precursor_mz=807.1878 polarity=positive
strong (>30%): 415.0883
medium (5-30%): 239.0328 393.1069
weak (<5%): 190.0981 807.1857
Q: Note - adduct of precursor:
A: [2M+Na]+
Q: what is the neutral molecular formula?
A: C19H15F3N2O4
Q: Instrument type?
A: Bruker timsTOF Pro 2
Q: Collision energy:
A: stepped 20/40/60 eV
Q: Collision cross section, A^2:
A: 254.7
